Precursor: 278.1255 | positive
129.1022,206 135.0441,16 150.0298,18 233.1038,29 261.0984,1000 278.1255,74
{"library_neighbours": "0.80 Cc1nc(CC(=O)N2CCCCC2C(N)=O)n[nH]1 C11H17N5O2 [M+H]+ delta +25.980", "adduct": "[M+H]+", "formula": "C12H15N5O3", "groups": "amide, lactam, piperazine", "smiles": "c1cnc(C(N)=O)c(C(=O)N2CC(=O)N(C)C(C)C2)n1", "instrument": "Orbitrap ID-X", "collision_energy": "15% (normalized)"}
